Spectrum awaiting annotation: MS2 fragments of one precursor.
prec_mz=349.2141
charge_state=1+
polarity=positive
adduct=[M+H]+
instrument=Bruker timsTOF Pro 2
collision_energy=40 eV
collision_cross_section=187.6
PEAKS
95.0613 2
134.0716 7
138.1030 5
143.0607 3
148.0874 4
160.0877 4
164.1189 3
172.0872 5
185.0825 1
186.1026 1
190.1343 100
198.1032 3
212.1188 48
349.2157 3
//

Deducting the [M+H]+ adduct from the precursor gives 349.2141 - 1.0073 = 348.2068 Da.
The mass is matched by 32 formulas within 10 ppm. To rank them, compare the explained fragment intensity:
C17H25FN6O -1.6 ppm, 99%
C20H24N6 +1.7 ppm, 99%
C17H28N6S -8.0 ppm, 99%
C19H29ClN4 -3.6 ppm, 71%
Rather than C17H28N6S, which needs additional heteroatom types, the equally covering C20H24N6 is selected (+1.7 ppm, RDBE 12).
Major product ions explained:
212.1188 C13H14N3+, loss of C7H11N3
198.1032 C12H12N3+, loss of C8H13N3
190.1343 C11H16N3+, loss of C9H9N3
172.0872 C10H10N3+, loss of C10H15N3
160.0877 C9H10N3+, loss of C11H15N3
148.0874 C8H10N3+, loss of C12H15N3
143.0607 C9H7N2+, loss of C11H18N4
138.1030 C7H12N3+, loss of C13H13N3
134.0716 C7H8N3+, loss of C13H17N3
Annotated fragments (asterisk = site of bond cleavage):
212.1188 *C1CCCN1c1ncnc2ccc(C)cc12
190.1343 *CCCC(*)c1nnc2n1CCCCC2
172.0872 *CN(*)c1ncnc2ccc(C)cc12
148.0874 *C(*)c1nnc2n1CCCCC2
These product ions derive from Cc1ccc2ncnc(N3CCCC3c3nnc4n3CCCCC4)c2c1, molecular formula C20H24N6.
